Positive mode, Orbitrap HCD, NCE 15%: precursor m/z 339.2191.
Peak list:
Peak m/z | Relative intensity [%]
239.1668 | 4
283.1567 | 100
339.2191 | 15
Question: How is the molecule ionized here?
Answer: [M+H]+
Question: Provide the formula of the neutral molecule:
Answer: C17H27FN4O2
Question: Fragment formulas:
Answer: 283.1567 C13H20FN4O2+, 239.1668 C12H20FN4+
Question: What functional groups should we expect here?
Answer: carbamate, pyrimidine, aryl fluoride
Question: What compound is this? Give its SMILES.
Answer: CC(C)c1ncnc(N(C)CC2CN(C(=O)OC(C)(C)C)C2)c1F
